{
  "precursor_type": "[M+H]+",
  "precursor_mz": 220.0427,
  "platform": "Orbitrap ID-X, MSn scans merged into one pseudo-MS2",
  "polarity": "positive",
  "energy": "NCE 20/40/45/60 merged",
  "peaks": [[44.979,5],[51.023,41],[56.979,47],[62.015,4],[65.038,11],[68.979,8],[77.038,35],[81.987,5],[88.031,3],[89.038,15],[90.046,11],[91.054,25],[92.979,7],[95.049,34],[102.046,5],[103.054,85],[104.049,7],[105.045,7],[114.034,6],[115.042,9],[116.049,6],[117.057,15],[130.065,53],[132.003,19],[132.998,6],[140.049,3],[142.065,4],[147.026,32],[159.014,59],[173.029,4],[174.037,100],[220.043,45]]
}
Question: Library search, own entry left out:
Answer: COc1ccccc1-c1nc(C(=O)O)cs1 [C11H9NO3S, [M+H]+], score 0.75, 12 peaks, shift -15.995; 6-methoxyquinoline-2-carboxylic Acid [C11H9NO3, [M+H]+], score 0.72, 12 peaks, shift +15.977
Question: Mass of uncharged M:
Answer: 219.0354
Question: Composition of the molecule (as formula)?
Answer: C11H9NO2S
Question: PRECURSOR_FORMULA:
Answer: C11H10NO2S+
Question: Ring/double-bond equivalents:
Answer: 8
Question: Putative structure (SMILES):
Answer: Cc1ccc(-c2nc(C(=O)O)cs2)cc1
Question: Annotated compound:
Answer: 2-(4-methylphenyl)-1,3-thiazole-4-carboxylic Acid
